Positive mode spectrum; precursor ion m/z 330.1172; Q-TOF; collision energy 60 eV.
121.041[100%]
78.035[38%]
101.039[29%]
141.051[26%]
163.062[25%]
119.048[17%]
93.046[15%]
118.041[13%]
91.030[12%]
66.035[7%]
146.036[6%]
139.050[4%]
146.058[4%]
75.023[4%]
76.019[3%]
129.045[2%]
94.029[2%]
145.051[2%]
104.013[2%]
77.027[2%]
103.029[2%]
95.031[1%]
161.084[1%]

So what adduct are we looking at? [M+H]+. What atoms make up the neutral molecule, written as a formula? C16H13F2N5O. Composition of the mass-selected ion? C16H14F2N5O+. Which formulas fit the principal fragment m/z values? 141.051 C8H7F2+; 121.041 C6H5N2O+; 101.039 C8H5+. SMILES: c1ncnn1-c1cc(C(=O)NC(C)c2cc(F)ccc2F)ccn1.
